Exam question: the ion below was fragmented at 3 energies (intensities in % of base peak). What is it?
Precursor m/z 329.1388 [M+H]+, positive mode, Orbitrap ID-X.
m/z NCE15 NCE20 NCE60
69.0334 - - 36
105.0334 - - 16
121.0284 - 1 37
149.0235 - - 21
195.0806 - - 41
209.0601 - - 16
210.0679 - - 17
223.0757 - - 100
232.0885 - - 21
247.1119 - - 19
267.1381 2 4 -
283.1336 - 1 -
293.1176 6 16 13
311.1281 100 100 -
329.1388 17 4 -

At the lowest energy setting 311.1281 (C19H19O4+) is the base peak; at the highest, 223.0757 (C15H11O2+) is.
{"fragments": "311.1281 C19H19O4+, 293.1176 C19H17O3+, 247.1119 C18H15O+, 232.0885 C17H12O+, 223.0757 C15H11O2+, 210.0679 C14H10O2+, 209.0601 C14H9O2+, 195.0806 C14H11O+", "formula": "C19H20O5", "name": "Panglimycin C", "smiles": "CC1CC(=O)C2=C(CCC3(O)C2C(=O)c2cccc(O)c2C3O)C1"}
